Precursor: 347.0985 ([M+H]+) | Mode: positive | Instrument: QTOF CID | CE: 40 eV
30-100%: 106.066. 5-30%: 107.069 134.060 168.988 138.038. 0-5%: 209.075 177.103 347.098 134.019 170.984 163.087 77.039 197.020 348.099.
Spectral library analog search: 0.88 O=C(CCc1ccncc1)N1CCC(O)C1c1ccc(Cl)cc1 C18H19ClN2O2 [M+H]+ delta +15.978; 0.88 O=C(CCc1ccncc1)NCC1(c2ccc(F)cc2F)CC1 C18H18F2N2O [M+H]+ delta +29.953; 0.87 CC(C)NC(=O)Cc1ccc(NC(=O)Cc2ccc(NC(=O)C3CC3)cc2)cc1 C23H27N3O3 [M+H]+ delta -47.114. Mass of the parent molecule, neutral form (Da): 346.0907. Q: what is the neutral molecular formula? C18H19ClN2OS. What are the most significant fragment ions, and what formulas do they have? 209.075 C10H13N2OS+; 168.988 C8H6ClS+; 138.038 C7H8NS+; 134.060 C8H8NO+; 106.066 C7H8N+. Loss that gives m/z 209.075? C8H7Cl. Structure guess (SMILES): O=C(CCc1ccncc1)N1CCSCC1c1ccc(Cl)cc1.
